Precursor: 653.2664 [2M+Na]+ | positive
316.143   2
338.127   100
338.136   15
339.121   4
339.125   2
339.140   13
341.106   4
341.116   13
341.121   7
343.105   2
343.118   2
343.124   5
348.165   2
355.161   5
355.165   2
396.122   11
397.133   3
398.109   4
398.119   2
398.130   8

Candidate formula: C17H18FN3O2
Instrument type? Bruker timsTOF Pro 2
CE: 20 eV
Collision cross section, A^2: 250.3
